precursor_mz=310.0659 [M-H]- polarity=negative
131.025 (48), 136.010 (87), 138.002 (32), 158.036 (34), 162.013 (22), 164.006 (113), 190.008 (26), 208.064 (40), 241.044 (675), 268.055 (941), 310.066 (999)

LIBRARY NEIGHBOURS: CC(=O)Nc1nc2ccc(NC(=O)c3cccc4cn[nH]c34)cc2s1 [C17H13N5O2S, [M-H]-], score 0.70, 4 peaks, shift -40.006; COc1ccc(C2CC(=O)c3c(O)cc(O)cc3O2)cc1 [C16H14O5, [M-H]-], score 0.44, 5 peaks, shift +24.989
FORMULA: C16H13N3O2S
FRAGMENTS: 268.055 C14H10N3OS-
SMILES: N(C(C)=O)c1nc2ccc(NC(=O)c3ccccc3)cc2s1
INSTRUMENT: Bruker timsTOF Pro 2
COLLISION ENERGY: stepped 20/40/60 eV
CCS: 176.0
